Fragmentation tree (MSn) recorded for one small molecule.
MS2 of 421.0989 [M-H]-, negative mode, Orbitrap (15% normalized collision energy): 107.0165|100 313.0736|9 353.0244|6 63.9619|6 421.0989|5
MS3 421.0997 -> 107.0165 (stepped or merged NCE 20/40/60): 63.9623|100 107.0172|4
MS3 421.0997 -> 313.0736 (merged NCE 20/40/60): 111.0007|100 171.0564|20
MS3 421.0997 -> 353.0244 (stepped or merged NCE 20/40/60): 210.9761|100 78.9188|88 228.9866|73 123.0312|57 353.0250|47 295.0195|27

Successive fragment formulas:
C20H22ClN2O4S- -(C17H15ClN2O2)-> C3H7O2S-
C20H22ClN2O4S- -(C3H8O2S)-> C17H14ClN2O2-
{"formula": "C20H23ClN2O4S", "smiles": "CCCS(=O)(=O)N1CCCc2cc(NC(=O)c3cc(Cl)ccc3OC)ccc21"}
